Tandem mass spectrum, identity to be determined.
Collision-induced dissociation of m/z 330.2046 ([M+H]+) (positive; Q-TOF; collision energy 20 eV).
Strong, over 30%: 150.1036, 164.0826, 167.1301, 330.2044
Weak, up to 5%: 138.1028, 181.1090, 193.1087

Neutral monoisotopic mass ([M+H]+): 330.2046 - 1.0073 = 329.1973 Da
Mass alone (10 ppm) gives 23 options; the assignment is C16H23N7O, error +2.8 ppm, RDBE 9.
The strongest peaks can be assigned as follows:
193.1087 C9H13N4O+, loss of C7H11N3
167.1301 C8H15N4+, loss of C8H9N3O
164.0826 C8H10N3O+, loss of C8H14N4
150.1036 C8H12N3+, loss of C8H12N4O
138.1028 C7H12N3+, loss of C9H12N4O
Formula C16H23N7O - structure CCc1nc2n(n1)CCCC2NC(=O)Nc1ccc(N(C)C)nc1.
